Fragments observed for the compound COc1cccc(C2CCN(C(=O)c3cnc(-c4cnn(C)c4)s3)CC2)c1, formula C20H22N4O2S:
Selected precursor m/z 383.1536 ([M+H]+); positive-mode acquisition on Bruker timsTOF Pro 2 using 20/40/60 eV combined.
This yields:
# peak_mz	rel. int.	ion
121.065	0.14	C8H9O+
125.017	0.12	C5H5N2S+
164.028	0.47	C7H6N3S+
192.023	0.56	C8H6N3OS+
383.154	1.00	C20H23N4O2S+
CCS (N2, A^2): 204.6
